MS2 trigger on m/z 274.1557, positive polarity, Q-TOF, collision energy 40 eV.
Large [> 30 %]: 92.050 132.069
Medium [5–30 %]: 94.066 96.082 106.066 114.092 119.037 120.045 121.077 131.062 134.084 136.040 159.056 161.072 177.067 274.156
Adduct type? [M+H]+. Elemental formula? C15H19N3O2. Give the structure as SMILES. n1cc2ccc(C(=O)N(C)CC(O)C3CC3)cn2c1C. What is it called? N-(2-cyclopropyl-2-hydroxyethyl)-N,3-dimethylimidazo[1,5-a]pyridine-6-carboxamide.
